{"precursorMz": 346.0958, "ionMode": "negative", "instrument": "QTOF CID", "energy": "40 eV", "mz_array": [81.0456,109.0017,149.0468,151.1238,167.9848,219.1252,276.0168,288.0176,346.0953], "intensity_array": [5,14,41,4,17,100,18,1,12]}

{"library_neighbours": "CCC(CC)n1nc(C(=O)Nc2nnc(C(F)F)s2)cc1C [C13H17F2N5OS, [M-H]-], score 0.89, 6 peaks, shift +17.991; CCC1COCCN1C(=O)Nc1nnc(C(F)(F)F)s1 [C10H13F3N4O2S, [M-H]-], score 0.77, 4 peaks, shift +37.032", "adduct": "[M-H]-", "candidate_formulas": "C12H19Cl2N7O (+0.8 ppm), C13H16F3N5OS (+0.9 ppm), C10H15ClFN9O2 (+2.7 ppm), C12H20F3NO5S (+4.7 ppm); 79 CHNOPSFCl formulas within 10 ppm", "formula": "C13H16F3N5OS", "precursor_ion": "C13H15F3N5OS-", "fragments": "276.0168 C8H5F3N5OS-, 167.9848 C3HF3N3S-, 151.1238 C9H15N2-, 81.0456 C4H5N2-", "smiles": "CCC(CC)n1nc(C(=O)Nc2nnc(C(F)(F)F)s2)cc1C"}
